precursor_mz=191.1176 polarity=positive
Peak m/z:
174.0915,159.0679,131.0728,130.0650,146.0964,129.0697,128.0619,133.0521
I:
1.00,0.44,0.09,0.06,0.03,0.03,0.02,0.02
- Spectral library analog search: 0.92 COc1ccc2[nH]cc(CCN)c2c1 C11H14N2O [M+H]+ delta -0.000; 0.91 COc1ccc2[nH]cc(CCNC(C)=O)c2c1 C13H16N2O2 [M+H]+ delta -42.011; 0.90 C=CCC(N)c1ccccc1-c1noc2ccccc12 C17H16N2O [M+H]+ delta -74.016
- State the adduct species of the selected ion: [M+H]+
- Which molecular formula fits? C11H14N2O
- Key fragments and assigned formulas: 174.0915 C11H12NO+; 159.0679 C10H9NO+; 146.0964 C10H12N+; 131.0728 C9H9N+; 130.0650 C9H8N+
- Is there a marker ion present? 130.0650 = indolylmethyl (quinolinium)
- What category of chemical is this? Organoheterocyclic compounds > Indoles and derivatives > Tryptamines and derivatives
- SMILES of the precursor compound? Cc1[nH]c2ccc(O)cc2c1CCN
- Molecule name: 2-Methyl-5-hydroxytryptamine
- Instrument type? Orbitrap ID-X
- CE: merged NCE 15/20/60
